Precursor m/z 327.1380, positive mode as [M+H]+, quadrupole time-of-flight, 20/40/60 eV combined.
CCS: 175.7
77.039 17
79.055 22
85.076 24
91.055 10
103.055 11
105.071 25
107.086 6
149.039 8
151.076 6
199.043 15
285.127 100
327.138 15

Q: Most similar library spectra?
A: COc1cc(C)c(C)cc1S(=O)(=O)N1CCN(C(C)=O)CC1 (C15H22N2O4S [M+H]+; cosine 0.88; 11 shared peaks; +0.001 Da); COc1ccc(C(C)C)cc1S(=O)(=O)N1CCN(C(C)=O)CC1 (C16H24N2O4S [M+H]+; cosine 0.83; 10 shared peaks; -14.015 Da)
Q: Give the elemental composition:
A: C15H22N2O4S
Q: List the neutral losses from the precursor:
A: C2H2O (ketene) to 285.127
Q: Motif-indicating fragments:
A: 91.055 = benzyl/tropylium; 77.039 = phenyl
Q: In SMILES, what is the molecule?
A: CC(=O)N1CCN(S(=O)(=O)c2cc(CC)ccc2OC)CC1
